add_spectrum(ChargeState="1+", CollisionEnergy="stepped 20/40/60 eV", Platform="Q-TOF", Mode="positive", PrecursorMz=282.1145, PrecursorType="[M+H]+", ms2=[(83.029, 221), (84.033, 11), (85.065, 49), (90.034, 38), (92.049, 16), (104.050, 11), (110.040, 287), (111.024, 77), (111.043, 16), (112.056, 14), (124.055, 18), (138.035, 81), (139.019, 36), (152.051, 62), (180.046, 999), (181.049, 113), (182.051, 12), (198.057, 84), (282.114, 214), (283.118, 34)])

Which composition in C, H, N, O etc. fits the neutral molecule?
C14H16FNO4
Candidate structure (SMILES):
C(C)(=O)Nc1ccc(F)c(C(=O)OCC2(C)COC2)c1
